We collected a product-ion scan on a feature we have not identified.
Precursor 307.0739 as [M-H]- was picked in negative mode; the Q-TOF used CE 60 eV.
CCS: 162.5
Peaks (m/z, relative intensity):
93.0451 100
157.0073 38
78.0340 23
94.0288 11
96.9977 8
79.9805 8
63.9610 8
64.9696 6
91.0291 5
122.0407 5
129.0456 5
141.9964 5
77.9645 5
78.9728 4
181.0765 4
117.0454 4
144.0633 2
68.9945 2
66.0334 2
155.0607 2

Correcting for [M-H]-, the parent compound comes out at 307.0739 + 1.0073 = 308.0812 Da.
Mass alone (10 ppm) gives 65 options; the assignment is C12H15F3N2O2S, error +1.8 ppm, RDBE 5.
Sub-formulas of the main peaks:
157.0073 C5H5N2O2S-, loss of C7H9F3
79.9805 H2NO2S-, loss of C12H12F3N
78.0340 C5H4N-, loss of C7H10F3NO2S
64.9696 HO2S-, loss of C12H13F3N2
63.9610 O2S-, loss of C12H14F3N2
Here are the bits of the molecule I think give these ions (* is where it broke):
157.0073 *NS(=O)(=O)c1cccnc1
79.9805 *NS(*)(=O)=O
78.0340 *c1cccnc1
The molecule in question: N-[4-(trifluoromethyl)cyclohexyl]pyridine-3-sulfonamide (C12H15F3N2O2S), SMILES O=S(=O)(NC1CCC(C(F)(F)F)CC1)c1cccnc1.
